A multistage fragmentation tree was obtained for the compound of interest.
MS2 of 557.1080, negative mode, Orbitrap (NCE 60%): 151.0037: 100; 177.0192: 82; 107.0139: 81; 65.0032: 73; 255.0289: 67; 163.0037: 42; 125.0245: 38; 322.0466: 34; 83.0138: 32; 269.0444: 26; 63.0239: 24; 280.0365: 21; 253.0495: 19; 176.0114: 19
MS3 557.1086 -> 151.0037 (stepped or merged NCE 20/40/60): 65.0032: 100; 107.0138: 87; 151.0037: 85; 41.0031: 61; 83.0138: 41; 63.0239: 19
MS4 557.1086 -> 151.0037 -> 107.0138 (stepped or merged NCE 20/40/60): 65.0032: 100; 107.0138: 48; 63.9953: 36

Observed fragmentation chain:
C30H21O11- -(C23H18O7)-> C7H3O4- -(CO2)-> C6H3O2-
Fragmented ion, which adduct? [M-H]-
Which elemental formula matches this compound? C30H22O11
Compound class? Phenylpropanoids and polyketides > 2-arylbenzofuran flavonoids
Inferred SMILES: Oc1cc(O)c2c(c1)OC1(C2=O)c2c(cc(O)c3c2OC(c2ccc(O)cc2)C(O)C3)OC1(O)c1ccc(O)cc1
